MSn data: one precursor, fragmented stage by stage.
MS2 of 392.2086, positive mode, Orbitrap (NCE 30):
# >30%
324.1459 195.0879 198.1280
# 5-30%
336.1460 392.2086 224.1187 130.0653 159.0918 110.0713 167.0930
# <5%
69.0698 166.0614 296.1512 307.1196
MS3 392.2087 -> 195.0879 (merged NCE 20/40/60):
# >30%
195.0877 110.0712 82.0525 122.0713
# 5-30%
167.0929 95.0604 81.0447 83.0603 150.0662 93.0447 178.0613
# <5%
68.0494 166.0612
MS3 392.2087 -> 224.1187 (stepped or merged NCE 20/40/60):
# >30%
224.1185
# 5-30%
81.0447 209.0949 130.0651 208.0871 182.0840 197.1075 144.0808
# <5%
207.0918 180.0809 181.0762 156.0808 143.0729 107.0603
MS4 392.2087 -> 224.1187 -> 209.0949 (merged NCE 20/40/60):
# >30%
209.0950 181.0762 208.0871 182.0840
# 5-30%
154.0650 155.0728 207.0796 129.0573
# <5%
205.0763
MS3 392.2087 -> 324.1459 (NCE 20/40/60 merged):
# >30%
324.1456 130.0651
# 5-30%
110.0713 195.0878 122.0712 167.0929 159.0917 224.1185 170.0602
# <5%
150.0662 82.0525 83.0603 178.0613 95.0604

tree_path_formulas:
C22H26N5O2+ -(C14H15N)-> C8H11N4O2+
C22H26N5O2+ -(C8H12N2O2)-> C14H14N3+ -(CH3)-> C13H11N3+
C22H26N5O2+ -(C5H8)-> C17H18N5O2+
adduct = [M+H]+
formula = C22H25N5O2
smiles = C=CC(C)(C)C12CC3C(=O)NC(Cc4cnc[nH]4)C(=O)N3C1Nc1ccccc12
name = 3,12-Dihydroroquefortine
